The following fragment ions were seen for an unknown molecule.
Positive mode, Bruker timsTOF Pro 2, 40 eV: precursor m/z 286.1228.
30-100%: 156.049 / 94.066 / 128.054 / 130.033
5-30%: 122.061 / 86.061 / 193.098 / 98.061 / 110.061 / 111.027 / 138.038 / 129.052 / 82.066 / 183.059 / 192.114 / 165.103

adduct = [M+H]+
formula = C12H19N3O3S
smiles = CC(=O)NCCNC(=O)C1CSC2(C)CCC(=O)N12
name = N-[2-({7a-methyl-5-oxo-hexahydropyrrolo[2,1-b][1,3]thiazol-3-yl}formamido)ethyl]acetamide
